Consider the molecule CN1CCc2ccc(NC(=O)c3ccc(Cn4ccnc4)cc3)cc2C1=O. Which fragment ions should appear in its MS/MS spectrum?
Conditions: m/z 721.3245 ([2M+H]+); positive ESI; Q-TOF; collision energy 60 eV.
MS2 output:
MID, 5–30 %: m/z 119.049 [C8H7O+]; 265.133 [C17H17N2O+]; 267.139
HIGH, > 30 %: m/z 293.127 [C18H17N2O2+]; 361.164 [C21H21N4O2+]
